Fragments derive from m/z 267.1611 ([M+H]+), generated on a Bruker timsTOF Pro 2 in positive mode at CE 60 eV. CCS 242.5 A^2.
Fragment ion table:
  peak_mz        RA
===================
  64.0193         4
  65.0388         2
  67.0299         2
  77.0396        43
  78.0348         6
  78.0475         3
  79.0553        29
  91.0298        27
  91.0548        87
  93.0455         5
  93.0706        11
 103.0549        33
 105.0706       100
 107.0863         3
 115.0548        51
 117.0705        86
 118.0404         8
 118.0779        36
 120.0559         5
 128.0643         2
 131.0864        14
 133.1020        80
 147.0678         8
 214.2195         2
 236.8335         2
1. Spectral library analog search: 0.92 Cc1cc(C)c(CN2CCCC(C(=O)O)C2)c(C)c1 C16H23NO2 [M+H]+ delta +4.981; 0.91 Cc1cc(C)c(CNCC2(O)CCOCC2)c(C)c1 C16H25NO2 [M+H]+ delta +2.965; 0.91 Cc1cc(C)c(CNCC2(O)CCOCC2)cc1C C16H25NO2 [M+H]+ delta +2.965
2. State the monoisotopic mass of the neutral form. 266.1531
3. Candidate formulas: C13H27FS2 (0.0 ppm), C16H18N4 (+2.5 ppm), C13H24F2OS (+8.4 ppm); 12 CHNOPSFCl formulas within 10 ppm
4. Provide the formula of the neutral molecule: C16H18N4
5. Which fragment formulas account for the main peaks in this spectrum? 117.0705 C9H9+, 105.0706 C8H9+, 91.0548 C7H7+
6. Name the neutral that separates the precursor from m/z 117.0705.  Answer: C7H10N4
7. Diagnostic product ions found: 91.0548 = benzyl/tropylium; 77.0396 = phenyl
8. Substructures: nitrile; benzene ring; pyrimidine
9. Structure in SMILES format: Cc1cc(C)c(CNc2nc(C)cc(C#N)n2)c(C)c1
